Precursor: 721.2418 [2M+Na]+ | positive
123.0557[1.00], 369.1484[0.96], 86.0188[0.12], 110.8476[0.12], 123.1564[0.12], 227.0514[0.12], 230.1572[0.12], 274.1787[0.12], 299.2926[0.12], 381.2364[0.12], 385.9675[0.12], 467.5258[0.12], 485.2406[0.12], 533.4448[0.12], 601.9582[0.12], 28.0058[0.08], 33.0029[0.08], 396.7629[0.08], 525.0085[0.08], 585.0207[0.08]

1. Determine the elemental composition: C17H20FN3O2S
2. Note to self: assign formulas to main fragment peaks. 123.0557 C6H7N2O+
3. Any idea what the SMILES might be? n1c(C(=O)NCC2CCN(c3ccccc3F)C2)csc1COC
4. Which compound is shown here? N-{[1-(2-fluorophenyl)pyrrolidin-3-yl]methyl}-2-(methoxymethyl)-1,3-thiazole-4-carboxamide
5. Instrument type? Bruker timsTOF Pro 2
6. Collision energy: 60 eV
7. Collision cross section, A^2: 259.0
